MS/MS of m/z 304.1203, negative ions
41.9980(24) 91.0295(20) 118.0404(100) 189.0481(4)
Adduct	[M-H]-
Neutral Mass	305.1277
Candidate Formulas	C17H15N5O (-0.3 ppm), C9H17ClFN9 (-1.2 ppm), C12H15F4N5 (+4.0 ppm), C16H19NO5 (+4.1 ppm), C14H21F2NO2S (+4.8 ppm); 16 CHNOPSFCl formulas within 5 ppm
Formula	C17H15N5O
Fragments	41.9980 CNO-
Smiles	O=C(NCCc1c[nH]c2ccccc12)c1ccc2nccn2n1
Instrument	Orbitrap ID-X
Collision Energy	NCE 60%
